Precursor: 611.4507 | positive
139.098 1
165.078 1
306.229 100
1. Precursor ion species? [2M+H]+
2. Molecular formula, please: C16H27N5O
3. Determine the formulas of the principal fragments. 306.229 C16H28N5O+
4. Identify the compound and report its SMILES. CC(C)CC1(CNC(=O)NCc2nnc3n2CCC3)CCC1
5. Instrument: Bruker timsTOF Pro 2
6. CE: 20 eV
7. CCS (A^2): 249.0
